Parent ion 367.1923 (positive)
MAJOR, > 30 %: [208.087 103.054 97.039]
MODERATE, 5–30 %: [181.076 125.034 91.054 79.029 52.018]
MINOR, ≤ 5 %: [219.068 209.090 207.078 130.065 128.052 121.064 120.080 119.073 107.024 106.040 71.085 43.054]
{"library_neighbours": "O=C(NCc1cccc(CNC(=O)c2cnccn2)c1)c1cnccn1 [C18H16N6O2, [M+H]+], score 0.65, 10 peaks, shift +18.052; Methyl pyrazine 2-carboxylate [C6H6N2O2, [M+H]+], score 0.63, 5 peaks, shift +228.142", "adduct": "[M+H-H2O]+", "formula": "C19H25BN4O4", "fragments": "219.068 C8H8BN4O3+, 208.087 C13H10N3+, 107.024 C5H3N2O+, 103.054 C8H7+, 91.054 C7H7+, 79.029 C4H3N2+, 71.085 C5H11+", "diagnostic_ions": "120.080 = phenylalanine immonium; 91.054 = benzyl/tropylium", "class": "Amino acids, peptides, and analogues", "groups": "amide, benzene ring", "smiles": "CC(C)CC(NC(=O)C(Cc1ccccc1)NC(=O)c1cnccn1)B(O)O", "name": "Bortezomib", "instrument": "Orbitrap ID-X", "collision_energy": "60% (normalized)"}
